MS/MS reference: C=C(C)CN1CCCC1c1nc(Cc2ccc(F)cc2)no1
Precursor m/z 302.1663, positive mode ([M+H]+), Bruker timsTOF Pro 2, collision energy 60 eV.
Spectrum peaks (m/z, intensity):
- STRONG (>30%): 109.0452 [C7H6F+]	124.1129 [C8H14N+]
- MEDIUM (5-30%): 68.0503 [C4H6N+]	70.0652 [C4H8N+]	82.0655 [C5H8N+]	83.0293	94.0660	109.0888 [C7H11N+]	122.0973
- WEAK (<5%): 80.0489 [C5H6N+]	81.0576 [C5H7N+]	96.0807 [C6H10N+]	108.0806 [C7H10N+]
Ion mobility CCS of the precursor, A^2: 171.2
